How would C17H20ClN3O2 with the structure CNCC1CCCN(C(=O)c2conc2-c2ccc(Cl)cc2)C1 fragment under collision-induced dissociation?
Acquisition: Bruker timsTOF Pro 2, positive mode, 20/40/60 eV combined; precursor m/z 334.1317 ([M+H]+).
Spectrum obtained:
[96.082, 4]  [98.097, 8]  [111.001, 14]  [123.001, 7]  [129.140, 4]  [150.011, 33]  [178.006, 62]  [206.001, 31]  [208.017, 6]  [303.091, 16]  [334.133, 100]
